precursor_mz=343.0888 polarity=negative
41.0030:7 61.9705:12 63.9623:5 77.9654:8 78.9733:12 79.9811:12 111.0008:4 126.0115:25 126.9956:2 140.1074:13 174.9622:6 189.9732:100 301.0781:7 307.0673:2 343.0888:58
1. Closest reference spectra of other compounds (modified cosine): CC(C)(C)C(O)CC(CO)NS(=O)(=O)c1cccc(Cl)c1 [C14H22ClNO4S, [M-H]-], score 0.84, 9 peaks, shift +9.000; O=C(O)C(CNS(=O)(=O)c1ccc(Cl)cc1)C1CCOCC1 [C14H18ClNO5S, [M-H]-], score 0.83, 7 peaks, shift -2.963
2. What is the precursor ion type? [M-H]-
3. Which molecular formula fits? C15H21ClN2O3S
4. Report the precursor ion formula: C15H20ClN2O3S-
5. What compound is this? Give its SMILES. c1cc(Cl)ccc1S(=O)(=O)NCCC(=O)N1CCC(C)CC1
6. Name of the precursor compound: 4-Chloro-N-[3-(4-methyl-piperidin-1-yl)-3-oxo-propyl]-benzenesulfonamide
7. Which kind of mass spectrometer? Orbitrap ID-X, MSn scans merged into one pseudo-MS2
8. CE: stepped or merged NCE 20/40/45/60
